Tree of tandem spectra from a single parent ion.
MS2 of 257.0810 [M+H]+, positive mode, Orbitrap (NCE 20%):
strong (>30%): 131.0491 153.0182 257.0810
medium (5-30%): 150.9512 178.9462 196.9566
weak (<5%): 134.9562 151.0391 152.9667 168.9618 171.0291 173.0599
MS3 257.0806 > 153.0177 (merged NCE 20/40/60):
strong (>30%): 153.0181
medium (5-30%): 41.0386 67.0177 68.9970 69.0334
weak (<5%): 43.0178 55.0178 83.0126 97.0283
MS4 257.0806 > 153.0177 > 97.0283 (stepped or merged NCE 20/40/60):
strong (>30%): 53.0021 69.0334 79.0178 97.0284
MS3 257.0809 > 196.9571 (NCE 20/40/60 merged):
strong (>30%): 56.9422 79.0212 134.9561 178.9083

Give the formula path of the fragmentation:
C15H13O4+ -(C8H8)-> C7H5O4+ -(C2O2)-> C5H5O2+
Formula	C15H12O4
Smiles	O=C(C=Cc1ccccc1)c1c(O)cc(O)cc1O
Name	Pinocembrin chalcone
Reported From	Populus szechuanica, Populus laurifolia, Piper lanceifolium, among others
